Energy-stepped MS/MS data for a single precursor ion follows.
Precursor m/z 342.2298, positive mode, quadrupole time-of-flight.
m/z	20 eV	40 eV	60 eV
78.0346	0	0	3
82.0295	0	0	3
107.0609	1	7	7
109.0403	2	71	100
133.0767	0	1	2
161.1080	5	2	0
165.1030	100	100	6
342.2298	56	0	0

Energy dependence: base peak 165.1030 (C9H13N2O+) at low CE -> 109.0403 (C5H5N2O+) at high CE.
1. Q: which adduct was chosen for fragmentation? [M+H]+
2. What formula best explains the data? C19H27N5O
3. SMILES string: CCCCn1cc(C(=O)NC2CCN(c3ccccn3)CC2)c(C)n1
